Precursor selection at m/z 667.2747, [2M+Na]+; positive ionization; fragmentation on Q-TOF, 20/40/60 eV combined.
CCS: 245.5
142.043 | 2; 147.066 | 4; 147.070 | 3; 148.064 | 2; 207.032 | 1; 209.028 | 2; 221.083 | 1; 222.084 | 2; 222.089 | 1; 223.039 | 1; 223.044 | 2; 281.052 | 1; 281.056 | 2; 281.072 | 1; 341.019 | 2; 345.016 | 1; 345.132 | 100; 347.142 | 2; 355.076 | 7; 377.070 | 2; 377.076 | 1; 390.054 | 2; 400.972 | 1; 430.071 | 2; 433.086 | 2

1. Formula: C18H18N4O2
2. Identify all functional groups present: amide, benzene ring, pyridine, pyrimidine
3. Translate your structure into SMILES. C(C)(NC(=O)CCc1nc2ccccc2c(=O)[nH]1)c1ccccn1
